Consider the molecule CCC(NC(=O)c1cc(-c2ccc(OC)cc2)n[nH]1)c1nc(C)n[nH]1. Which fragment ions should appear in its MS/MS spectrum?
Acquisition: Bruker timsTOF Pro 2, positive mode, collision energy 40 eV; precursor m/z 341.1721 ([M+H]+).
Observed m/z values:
<5%	173.0707 [C10H9N2O+]
5-30%	96.0560 [C4H6N3+],146.0605
>30%	124.0875 [C6H10N3+],201.0665 [C11H9N2O2+]
